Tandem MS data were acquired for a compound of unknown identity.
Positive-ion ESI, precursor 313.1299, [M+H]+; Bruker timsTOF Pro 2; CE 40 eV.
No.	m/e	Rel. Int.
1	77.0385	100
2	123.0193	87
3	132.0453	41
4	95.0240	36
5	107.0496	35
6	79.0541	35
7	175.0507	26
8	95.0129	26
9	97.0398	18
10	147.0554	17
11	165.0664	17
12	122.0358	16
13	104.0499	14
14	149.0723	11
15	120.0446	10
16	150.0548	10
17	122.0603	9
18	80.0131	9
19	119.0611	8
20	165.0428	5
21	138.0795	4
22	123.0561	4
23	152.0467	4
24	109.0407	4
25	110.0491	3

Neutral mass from [M+H]+: 313.1299 - 1.0073 = 312.1226 Da.
Q: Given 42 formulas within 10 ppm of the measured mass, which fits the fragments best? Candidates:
C9H16N10OS -1.0 ppm, 100%
C16H16N4O3 +1.2 ppm, 100%
C13H17FN4O4 -2.4 ppm, 100%
Coverage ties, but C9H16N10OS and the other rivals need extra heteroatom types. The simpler C16H16N4O3 is right (+1.2 ppm; RDBE 11).
Fragment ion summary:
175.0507 C9H7N2O2+, loss of C7H10N2O
147.0554 C8H7N2O+, loss of C8H10N2O2
107.0496 C7H7O+, loss of C9H10N4O2
97.0398 C4H5N2O+, loss of C12H12N2O2
95.0240 C4H3N2O+, loss of C12H14N2O2
79.0541 C6H7+, loss of C10H10N4O3
77.0385 C6H5+, loss of C10H12N4O3; phenyl
Formula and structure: C16H16N4O3; CCCn1nc(-c2nc(COc3ccccc3)no2)ccc1=O
